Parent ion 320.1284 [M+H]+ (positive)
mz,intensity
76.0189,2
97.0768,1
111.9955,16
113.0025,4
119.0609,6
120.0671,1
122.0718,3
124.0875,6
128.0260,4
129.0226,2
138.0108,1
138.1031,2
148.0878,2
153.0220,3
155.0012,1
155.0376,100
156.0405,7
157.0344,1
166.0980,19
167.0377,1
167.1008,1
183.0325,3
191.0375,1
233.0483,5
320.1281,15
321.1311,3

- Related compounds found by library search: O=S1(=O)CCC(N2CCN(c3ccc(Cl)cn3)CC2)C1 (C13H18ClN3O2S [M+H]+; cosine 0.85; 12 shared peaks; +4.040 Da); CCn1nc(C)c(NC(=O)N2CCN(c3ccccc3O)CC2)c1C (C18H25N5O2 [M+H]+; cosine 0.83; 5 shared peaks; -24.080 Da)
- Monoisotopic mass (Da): 319.1200
- Formula: C15H18ClN5O
- What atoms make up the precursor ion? C15H19ClN5O+
- Assign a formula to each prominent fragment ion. 166.0980 C8H12N3O+, 155.0376 C7H8ClN2+, 124.0875 C6H10N3+, 119.0609 C7H7N2+, 111.9955 C5H3ClN+
- In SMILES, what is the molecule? c1cnc(N(C)C)nc1C1CN(c2ccc(Cl)cn2)CCO1
- Which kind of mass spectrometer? Bruker timsTOF Pro 2
- Energy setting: 20/40/60 eV combined
- CCS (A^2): 178.5
